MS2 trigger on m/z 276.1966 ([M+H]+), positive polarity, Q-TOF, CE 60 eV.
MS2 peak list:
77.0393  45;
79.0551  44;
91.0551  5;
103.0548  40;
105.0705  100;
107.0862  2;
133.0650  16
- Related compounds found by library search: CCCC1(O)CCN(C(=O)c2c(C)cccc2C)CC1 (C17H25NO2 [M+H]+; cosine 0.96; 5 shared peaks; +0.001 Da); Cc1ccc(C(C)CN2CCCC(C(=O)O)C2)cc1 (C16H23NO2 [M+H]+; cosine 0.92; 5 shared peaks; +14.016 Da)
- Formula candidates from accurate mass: C10H25N7S (+0.4 ppm), C17H25NO2 (+2.9 ppm), C12H26ClN5 (+6.0 ppm), C10H22FN7O (+8.5 ppm), C14H29NO2S (-9.4 ppm); 6 CHNOPSFCl formulas within 10 ppm
- Candidate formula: C17H25NO2
- Functional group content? amide, benzene ring
- Write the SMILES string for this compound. C1CCC(CCC(C)NC(=O)c2ccc(C)cc2C)O1
- What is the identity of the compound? 2,4-dimethyl-N-[4-(oxolan-2-yl)butan-2-yl]benzamide
